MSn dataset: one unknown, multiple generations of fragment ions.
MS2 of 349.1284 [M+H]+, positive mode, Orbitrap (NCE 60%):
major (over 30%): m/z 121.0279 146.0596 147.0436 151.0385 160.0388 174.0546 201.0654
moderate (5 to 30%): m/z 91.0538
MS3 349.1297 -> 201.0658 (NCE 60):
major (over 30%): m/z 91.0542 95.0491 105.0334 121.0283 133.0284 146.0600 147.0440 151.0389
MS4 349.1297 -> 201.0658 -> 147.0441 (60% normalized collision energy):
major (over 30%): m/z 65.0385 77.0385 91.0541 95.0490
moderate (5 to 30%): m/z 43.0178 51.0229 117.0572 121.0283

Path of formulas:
C19H17N4O3+ -(C8H8N2O)-> C11H9N2O2+ -(C2H2N2)-> C9H7O2+
Anyone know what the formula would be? C19H16N4O3. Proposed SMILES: Cn1cc(Oc2ccccc2C(=O)Nc2ccc3c(c2)CC(=O)N3)cn1.
